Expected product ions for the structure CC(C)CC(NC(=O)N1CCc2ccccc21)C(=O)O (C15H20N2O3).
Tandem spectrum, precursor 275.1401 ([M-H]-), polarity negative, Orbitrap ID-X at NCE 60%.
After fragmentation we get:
# > 30 %
41.998 82.065 116.050
# 5–30 %
66.034 113.060 118.065
# ≤ 5 %
80.050
